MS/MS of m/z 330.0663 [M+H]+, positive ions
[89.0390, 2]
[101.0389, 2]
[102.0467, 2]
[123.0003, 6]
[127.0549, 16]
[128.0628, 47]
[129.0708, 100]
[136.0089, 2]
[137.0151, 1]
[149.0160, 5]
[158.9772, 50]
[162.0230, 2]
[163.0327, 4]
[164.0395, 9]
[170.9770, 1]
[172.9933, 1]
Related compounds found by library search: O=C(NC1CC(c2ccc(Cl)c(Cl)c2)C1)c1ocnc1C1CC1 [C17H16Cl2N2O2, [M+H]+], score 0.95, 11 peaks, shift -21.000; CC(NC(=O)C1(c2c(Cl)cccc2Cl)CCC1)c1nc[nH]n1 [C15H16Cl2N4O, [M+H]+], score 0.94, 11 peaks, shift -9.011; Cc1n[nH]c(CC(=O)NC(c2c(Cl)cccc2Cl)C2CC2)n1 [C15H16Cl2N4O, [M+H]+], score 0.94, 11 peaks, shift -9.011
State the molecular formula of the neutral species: C15H17Cl2NO3
Product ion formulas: 158.9772 C7H5Cl2+, 129.0708 C10H9+, 128.0628 C10H8+
What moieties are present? amide; alcohol; benzene ring; aryl chloride
What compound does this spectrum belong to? rac-N-{[(1R,2R)-2-(2,4-dichlorophenyl)cyclopropyl]methyl}-3-hydroxyoxolane-3-carboxamide
Best-matching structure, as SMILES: O=C(NCC1CC1c1ccc(Cl)cc1Cl)C1(O)CCOC1
MS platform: Bruker timsTOF Pro 2
Which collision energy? 60 eV
Collision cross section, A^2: 174.4
